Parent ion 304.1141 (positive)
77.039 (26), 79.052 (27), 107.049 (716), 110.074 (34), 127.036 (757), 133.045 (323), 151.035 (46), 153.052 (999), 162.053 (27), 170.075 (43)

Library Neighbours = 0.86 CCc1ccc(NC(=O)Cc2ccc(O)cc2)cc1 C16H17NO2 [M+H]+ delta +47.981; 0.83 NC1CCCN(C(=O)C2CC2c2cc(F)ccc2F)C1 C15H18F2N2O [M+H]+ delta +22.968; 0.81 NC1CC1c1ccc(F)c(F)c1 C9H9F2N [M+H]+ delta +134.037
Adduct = [M+H-H2O]+
Candidate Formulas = C11H19N3O8 (+0.5 ppm), C17H17F2NO3 (-0.8 ppm), C12H15N7O4 (-3.6 ppm), C23H15NO (+6.3 ppm); 48 CHNOPSFCl formulas within 10 ppm
Formula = C17H17F2NO3
Smiles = O=C(Cc1cccc(O)c1)NCC(O)Cc1ccc(F)cc1F
Name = N-[3-(2,4-difluorophenyl)-2-hydroxypropyl]-2-(3-hydroxyphenyl)acetamide
Instrument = Bruker timsTOF Pro 2
Collision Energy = 40 eV
Ccs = 166.5
